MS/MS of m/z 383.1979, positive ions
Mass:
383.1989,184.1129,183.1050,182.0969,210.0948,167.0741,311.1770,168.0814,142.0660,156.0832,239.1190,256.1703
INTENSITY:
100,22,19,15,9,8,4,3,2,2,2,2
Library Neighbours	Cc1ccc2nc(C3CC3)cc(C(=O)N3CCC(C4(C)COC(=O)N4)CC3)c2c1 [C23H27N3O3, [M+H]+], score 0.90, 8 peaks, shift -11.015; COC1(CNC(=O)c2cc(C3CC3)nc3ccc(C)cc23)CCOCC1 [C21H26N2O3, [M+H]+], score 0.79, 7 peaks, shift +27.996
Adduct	[M+H]+
Formula	C22H26N2O4
Precursor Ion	C22H27N2O4+
Fragments	311.1770 C19H23N2O2+; 184.1129 C13H14N+; 183.1050 C13H13N+; 182.0969 C13H12N+; 168.0814 C12H10N+; 167.0741 C12H9N+
Smiles	Cc1ccc2nc(C3CC3)cc(C(=O)N(CCC(=O)O)CC3CCCO3)c2c1
Instrument	Bruker timsTOF Pro 2
Collision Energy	20/40/60 eV combined
